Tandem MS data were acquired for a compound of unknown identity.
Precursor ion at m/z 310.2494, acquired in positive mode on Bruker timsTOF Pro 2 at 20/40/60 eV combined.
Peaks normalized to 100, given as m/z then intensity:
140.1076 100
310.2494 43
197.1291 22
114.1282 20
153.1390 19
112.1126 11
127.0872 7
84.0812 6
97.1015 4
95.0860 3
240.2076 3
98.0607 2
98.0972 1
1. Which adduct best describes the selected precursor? [M+H]+
2. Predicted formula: C17H31N3O2
3. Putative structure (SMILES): CC(C)C(=O)N1CCC(NC(=O)N2CCCCCCC2)CC1
4. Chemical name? N-[1-(2-methylpropanoyl)piperidin-4-yl]azocane-1-carboxamide
